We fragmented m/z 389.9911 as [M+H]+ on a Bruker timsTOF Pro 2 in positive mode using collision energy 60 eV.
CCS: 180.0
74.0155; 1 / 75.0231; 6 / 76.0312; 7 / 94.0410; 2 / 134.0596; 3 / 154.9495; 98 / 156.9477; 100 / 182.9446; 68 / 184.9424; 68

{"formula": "C16H12BrN3O2S", "rdbe": "12", "smiles": "COc1ccc(-c2nsc(NC(=O)c3ccccc3Br)n2)cc1"}
